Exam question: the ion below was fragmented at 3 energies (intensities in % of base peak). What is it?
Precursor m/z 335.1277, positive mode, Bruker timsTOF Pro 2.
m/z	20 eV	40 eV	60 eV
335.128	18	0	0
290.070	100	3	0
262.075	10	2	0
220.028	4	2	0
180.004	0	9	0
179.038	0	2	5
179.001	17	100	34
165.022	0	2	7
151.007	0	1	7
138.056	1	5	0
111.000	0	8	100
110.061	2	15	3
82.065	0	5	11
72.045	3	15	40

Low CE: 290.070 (C14H13ClN3O2+) most intense. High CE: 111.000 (C6H4Cl+) most intense.
How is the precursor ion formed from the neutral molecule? [M+H]+. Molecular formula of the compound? C16H19ClN4O2. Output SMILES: CN(C)C(=O)N1CCC(c2nc(-c3cccc(Cl)c3)no2)CC1. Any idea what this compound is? 4-[3-(3-chlorophenyl)-1,2,4-oxadiazol-5-yl]-N,N-dimethylpiperidine-1-carboxamide.
